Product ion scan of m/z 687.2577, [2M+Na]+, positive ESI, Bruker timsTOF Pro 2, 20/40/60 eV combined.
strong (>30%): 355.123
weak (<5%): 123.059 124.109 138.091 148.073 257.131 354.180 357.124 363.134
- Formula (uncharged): C18H18F2N2O2
- Which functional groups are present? amide; benzene ring; aryl fluoride
- In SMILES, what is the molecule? CC(NC(=O)CNC(=O)Cc1cccc(F)c1)c1ccc(F)cc1
